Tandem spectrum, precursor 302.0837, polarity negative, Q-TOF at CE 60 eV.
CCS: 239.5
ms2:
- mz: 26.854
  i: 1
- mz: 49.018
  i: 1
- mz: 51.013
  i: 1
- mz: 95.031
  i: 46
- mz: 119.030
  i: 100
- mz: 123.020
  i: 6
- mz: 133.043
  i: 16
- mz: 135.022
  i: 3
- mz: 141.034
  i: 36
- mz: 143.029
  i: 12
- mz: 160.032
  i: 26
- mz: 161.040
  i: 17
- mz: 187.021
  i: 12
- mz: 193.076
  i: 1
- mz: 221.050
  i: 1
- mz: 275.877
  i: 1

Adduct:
[M-H]-
Formula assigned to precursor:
C16H13FNO4-
Composition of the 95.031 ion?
C6H4F-
Which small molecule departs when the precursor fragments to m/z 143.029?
C6H9NO4
Give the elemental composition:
C16H14FNO4
Degrees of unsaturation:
10
Tentative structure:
O=C(NC(C(=O)O)C1CC1)c1ccc(-c2ccc(F)cc2)o1
Compound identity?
2-cyclopropyl-2-{[5-(4-fluorophenyl)furan-2-yl]formamido}acetic acid
